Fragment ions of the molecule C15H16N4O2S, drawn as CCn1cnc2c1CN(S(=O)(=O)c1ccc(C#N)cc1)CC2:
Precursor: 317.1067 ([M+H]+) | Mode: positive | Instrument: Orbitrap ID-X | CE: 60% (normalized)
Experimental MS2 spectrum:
pk 95.0600 15
pk 96.0678 38
pk 109.0757 3
pk 122.0834 6
pk 123.0913 100
pk 124.0991 28
pk 150.1022 6
